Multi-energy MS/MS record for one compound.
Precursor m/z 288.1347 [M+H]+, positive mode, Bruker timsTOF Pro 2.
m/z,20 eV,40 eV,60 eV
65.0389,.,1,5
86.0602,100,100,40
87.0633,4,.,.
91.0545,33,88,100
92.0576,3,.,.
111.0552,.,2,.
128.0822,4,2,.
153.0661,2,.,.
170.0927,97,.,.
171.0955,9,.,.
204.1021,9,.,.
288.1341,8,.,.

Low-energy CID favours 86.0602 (C4H8NO+), whereas high-energy CID favours 91.0545 (C7H7+).
{"fragments": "170.0927 C7H12N3O2+, 91.0545 C7H7+, 86.0602 C4H8NO+", "formula": "C15H17N3O3", "smiles": "Cc1nc(C2COCCN2C(=O)Cc2ccccc2)no1"}
